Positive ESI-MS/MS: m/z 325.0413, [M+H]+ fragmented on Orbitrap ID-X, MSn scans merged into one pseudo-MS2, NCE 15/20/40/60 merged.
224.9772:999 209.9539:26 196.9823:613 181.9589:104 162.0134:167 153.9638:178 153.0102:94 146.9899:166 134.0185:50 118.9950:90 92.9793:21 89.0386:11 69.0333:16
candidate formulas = C14H13ClN2O3S (+1.5 ppm), C10H14FN2O5PS (-1.5 ppm), C9H8ClF3N6O2 (-2.8 ppm); 59 CHNOPSFCl formulas within 5 ppm
formula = C14H13ClN2O3S
fragments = 224.9772 C10H6ClO2S+, 196.9823 C9H6ClOS+, 153.9638 C7H3ClS+
groups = amide; methoxy; benzene ring; thiophene; aryl chloride
smiles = COc1ccc2c(Cl)c(C(=O)NNC(=O)C3CC3)sc2c1
